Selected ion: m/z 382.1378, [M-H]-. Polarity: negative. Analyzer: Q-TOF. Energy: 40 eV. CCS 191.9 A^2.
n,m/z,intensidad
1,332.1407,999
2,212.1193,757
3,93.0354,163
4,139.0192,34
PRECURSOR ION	C21H18F2N3O2-
FRAGMENTS	332.1407 C20H18N3O2-, 212.1193 C13H14N3-
FORMULA	C21H19F2N3O2
GROUPS	amide, benzene ring, pyrazole
SMILES	Cc1c(C2CC2)nn(-c2ccccc2)c1NC(=O)c1ccccc1OC(F)F
